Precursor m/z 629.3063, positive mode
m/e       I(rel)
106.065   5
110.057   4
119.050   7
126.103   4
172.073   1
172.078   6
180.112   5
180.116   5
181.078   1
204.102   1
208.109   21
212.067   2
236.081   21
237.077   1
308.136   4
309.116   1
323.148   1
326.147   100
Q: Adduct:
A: [2M+Na]+
Q: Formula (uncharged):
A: C16H21N3O3
Q: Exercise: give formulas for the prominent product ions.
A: 326.147 C16H21N3NaO3+; 236.081 C14H10N3O+; 172.078 C11H10NO+
Q: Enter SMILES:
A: CCn1cc(C(=O)N(CCOC)CC(N)=O)c2ccccc21
Q: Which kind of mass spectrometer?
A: Bruker timsTOF Pro 2
Q: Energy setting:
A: 60 eV
Q: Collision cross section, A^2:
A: 244.1
